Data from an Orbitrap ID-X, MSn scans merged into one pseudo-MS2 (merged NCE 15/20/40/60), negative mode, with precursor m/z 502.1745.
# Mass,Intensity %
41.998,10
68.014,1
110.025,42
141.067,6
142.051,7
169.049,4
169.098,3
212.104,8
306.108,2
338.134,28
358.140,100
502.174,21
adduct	[M+Cl]-
formula	C22H30FN3O7
fragments	358.140 C18H20N3O5-, 338.134 C15H20N3O6-, 212.104 C9H14N3O3-, 110.025 C5H4NO2-, 41.998 CNO-
diagnostic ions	41.998 = cyanate
class	Hybrid peptides
smiles	COC(=O)CC(NC(=O)C(C)NC(=O)C(NC(=O)OCc1ccccc1)C(C)C)C(=O)CF
